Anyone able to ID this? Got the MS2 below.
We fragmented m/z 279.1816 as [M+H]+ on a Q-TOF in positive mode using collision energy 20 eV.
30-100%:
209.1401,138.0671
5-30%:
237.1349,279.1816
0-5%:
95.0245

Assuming [M+H]+, what neutral mass results? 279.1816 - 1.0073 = 278.1743 Da.
10 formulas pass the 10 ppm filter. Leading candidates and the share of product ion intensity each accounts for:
C14H22N4O2 +0.2 ppm, 100%
C9H23ClN8 +3.2 ppm, 100%
C12H27N2O3P -5.8 ppm, 99%
Both C14H22N4O2 and C9H23ClN8 account for the product ions equally. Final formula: C14H22N4O2 (+0.2 ppm, RDBE 6).
Key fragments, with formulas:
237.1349 C11H17N4O2+, loss of propene (C3H6)
209.1401 C10H17N4O+, loss of C4H6O
138.0671 C6H8N3O+, loss of C8H15NO
This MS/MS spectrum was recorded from CCCC1C(=O)NCCN1C(=O)c1ccnn1C(C)C, which has the formula C14H22N4O2.
